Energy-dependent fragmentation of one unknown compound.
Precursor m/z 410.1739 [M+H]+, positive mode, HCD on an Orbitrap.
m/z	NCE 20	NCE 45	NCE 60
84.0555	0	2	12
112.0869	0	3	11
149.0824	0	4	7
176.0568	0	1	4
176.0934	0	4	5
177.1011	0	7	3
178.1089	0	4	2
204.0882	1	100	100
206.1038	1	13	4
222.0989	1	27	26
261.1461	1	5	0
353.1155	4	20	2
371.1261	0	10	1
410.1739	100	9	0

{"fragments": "353.1155 C17H14FN6O2+", "formula": "C20H20FN7O2", "name": "elzovantinib", "smiles": "CCN1Cc2c(ccc(F)c2C#N)OC(C)CNC(=O)c2c(N)nn3ccc1nc23"}
